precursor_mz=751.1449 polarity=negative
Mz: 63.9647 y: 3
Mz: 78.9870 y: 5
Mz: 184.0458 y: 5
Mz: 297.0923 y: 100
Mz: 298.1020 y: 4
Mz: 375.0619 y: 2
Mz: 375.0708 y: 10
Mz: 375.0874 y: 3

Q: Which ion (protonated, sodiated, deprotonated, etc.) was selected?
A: [2M-H]-
Q: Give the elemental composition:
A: C14H20N2O6S2
Q: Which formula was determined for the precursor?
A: C28H39N4O12S4-
Q: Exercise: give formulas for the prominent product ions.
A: 78.9870 CH3O2S-
Q: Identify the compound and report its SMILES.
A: Cc1ccc(C(=O)N2CCOC(CN(CC(=O)O)S(C)(=O)=O)C2)s1
Q: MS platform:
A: Bruker timsTOF Pro 2
Q: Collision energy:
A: 60 eV
Q: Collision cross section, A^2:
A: 252.9
